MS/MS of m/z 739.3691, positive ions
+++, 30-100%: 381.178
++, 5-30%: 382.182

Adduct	[2M+Na]+
Formula	C20H26N2O4
Fragments	381.178 C20H26N2NaO4+
Instrument	Bruker timsTOF Pro 2
Collision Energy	20 eV
Ccs	283.0
